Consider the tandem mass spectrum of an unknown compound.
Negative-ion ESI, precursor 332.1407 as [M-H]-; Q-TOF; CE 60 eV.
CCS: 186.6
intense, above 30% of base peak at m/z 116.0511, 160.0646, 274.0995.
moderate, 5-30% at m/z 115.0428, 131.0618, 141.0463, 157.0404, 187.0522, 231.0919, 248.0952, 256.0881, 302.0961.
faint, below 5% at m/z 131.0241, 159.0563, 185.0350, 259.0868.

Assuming [M-H]-, subtracting the adduct gives 332.1407 + 1.0073 = 333.1480 Da for the neutral.
Got 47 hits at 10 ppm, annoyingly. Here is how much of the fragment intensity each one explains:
C11H21FN7O2P +0.4 ppm, 92%
C20H19N3O2 +0.7 ppm, 100%
C18H24NO3P -4.2 ppm, 95%
C13H16FN9O +5.4 ppm, 98%
Peak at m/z 302.0961: consistent with C18H12N3O2- from C20H19N3O2, impossible for C13H16FN9O.
Result: C20H19N3O2 explains the most MS/MS signal at +0.7 ppm, RDBE 13.
Explained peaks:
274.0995 C17H12N3O-, loss of C3H6O
256.0881 C17H10N3-, loss of C3H8O2
248.0952 C16H12N2O-, loss of C4H6NO
160.0646 C9H8N2O-, loss of C11H10NO
157.0404 C9H5N2O-, loss of C11H13NO
141.0463 C9H5N2-, loss of C11H13NO2
131.0618 C8H7N2-, loss of C12H11NO2
116.0511 C8H6N-, loss of C12H12N2O2
115.0428 C8H5N-, loss of C12H13N2O2
Portions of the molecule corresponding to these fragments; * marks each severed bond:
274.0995 *c1cc(NC(=O)c2cccc3cc[nH]c23)ccc1N(*)CC
248.0952 *Cc1cc(NC(=O)c2cccc3cc[nH]c23)ccc1*
160.0646 *NC(=O)c1cccc2cc[nH]c12
157.0404 *NC(=O)c1cccc2cc[nH]c12
Note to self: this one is C1CC(=O)N(CC)c2ccc(NC(=O)c3cccc4cc[nH]c34)cc21, C20H19N3O2.
